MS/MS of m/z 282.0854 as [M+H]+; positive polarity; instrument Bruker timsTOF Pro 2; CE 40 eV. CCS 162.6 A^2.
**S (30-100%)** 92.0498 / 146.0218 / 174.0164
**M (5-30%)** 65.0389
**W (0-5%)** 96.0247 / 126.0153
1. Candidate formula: C13H10F3N3O
2. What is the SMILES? O=C(NCc1ccccn1)c1ccc(C(F)(F)F)nc1
